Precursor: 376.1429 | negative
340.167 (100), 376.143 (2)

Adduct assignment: [M+Cl]-
Predicted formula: C19H23N3O3
Interpreted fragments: 340.167 C19H22N3O3-
What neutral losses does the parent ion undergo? ClH (hydrogen chloride) to 340.167
Degree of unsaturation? 10
Connectivity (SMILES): c1cc(NC(=O)C2CCCN(C(=O)CCC)C2)c2cc[nH]c(=O)c2c1
MS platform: Orbitrap ID-X
Energy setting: 15% (normalized)
